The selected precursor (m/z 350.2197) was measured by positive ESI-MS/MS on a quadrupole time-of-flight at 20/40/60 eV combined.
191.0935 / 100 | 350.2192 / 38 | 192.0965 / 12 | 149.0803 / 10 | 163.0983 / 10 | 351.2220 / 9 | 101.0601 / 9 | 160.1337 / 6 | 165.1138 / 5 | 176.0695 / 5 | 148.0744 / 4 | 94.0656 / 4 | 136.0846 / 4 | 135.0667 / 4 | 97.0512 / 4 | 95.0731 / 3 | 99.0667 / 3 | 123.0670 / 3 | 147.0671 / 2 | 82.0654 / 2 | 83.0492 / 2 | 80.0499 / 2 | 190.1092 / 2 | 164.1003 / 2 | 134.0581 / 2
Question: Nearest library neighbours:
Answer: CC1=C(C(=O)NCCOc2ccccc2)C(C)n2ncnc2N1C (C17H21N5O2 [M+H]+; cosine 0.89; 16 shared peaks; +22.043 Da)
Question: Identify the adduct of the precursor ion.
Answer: [M+H]+
Question: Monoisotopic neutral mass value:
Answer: 349.2114
Question: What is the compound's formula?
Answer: C17H27N5O3
Question: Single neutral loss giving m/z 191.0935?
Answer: C8H17NO2
Question: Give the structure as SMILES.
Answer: CC1=C(C(=O)NC(C)CCC(=O)OC(C)C)C(C)n2ncnc2N1C
